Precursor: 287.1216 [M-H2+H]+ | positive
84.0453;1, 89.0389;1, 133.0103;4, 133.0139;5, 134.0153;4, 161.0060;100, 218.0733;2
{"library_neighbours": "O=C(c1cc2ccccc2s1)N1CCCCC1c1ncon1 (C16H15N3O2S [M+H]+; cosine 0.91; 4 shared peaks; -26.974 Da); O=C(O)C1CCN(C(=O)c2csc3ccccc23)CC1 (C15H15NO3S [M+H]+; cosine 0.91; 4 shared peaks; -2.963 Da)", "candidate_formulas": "C10H19F3N2O4 (+1.0 ppm), C16H20N2OS (+1.2 ppm), C13H21FN2O2S (-2.8 ppm), C8H16F4N6O (-7.6 ppm); 28 CHNOPSFCl formulas within 10 ppm", "formula": "C16H20N2OS", "precursor_ion": "C16H19N2OS+", "fragments": "161.0060 C9H5OS+, 133.0103 C8H5S+", "rdbe": "8", "smiles": "CC(CNC(=O)c1cc2ccccc2s1)N1CCCC1", "instrument": "Bruker timsTOF Pro 2", "collision_energy": "40 eV", "ccs": "166.0"}
